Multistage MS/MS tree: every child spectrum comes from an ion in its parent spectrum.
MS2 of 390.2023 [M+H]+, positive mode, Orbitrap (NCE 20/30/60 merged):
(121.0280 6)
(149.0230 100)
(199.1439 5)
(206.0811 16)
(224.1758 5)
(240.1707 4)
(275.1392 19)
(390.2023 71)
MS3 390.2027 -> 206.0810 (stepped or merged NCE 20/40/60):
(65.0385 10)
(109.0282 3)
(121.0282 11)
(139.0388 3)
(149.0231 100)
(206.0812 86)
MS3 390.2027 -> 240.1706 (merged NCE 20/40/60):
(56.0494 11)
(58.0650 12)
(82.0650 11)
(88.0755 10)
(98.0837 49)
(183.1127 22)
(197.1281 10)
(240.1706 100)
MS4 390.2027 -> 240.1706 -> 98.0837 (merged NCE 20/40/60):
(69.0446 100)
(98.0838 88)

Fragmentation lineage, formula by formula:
C20H28N3O5+ -(C9H16N2O2)-> C11H12NO3+
C20H28N3O5+ -(C8H6O3)-> C12H22N3O2+ -(C7H12NO2)-> C5H10N2+
1. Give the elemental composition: C20H27N3O5
2. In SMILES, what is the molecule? COCCN1CCC(N2CCCN(C(=O)c3ccc4c(c3)OCO4)CC2)C1=O
3. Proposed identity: 3-[4-(2H-1,3-BENZODIOXOLE-5-CARBONYL)-1,4-DIAZEPAN-1-YL]-1-(2-METHOXYETHYL)PYRROLIDIN-2-ONE
